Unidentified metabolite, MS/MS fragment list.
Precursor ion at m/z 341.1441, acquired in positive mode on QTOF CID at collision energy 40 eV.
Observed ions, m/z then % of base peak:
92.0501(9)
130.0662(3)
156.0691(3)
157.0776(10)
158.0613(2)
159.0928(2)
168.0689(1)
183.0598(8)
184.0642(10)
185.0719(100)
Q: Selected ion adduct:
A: [M+H]+
Q: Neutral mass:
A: 340.1358
Q: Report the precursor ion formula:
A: C18H21N4OS+
Q: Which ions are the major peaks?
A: 185.0719 C11H9N2O+, 184.0642 C11H8N2O+, 183.0598 C8H11N2OS+, 157.0776 C10H9N2+, 92.0501 C6H6N+
Q: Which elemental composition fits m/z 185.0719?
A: C11H9N2O+
Q: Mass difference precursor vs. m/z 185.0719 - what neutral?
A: C7H12N2S
Q: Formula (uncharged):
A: C18H20N4OS
Q: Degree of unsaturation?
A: 11
Q: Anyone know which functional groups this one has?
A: amide, pyridine, thiazole
Q: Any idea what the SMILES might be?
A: C(c1ccncc1)n1cccc1C(=O)Nc1ncc(C(C)(C)C)s1
